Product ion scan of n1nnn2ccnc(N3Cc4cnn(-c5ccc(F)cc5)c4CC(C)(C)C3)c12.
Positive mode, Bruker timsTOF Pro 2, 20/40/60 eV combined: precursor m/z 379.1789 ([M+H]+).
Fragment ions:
strong (>30%): 96.0558 147.0637 162.0716 162.0901 189.0827 351.1733 379.1793
medium (5-30%): 135.0525 148.0576 161.0823 172.0582 173.0559 174.0603 200.0644 229.1147 231.1291
CCS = 188.7
